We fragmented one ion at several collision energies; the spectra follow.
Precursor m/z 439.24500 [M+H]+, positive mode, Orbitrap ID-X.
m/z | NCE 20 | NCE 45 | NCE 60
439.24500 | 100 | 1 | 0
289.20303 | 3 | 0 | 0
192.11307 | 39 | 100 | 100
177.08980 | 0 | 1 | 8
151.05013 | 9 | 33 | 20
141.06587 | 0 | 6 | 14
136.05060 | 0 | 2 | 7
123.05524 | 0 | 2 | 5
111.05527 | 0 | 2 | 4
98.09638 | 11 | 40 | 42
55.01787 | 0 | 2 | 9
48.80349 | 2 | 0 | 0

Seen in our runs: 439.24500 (C23H31N6O3+) tops the low-energy scan, 192.11307 (C10H14N3O+) tops the high-energy scan.
Q: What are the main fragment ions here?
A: 192.11307 C10H14N3O+, 151.05013 C7H7N2O2+, 98.09638 C6H12N+
Q: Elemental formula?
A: C23H30N6O3
Q: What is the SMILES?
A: C1CC(COc2ccc3nc(C(C)(C)C)cn3n2)CCN1C(=O)Cn1cnc(C)cc1=O
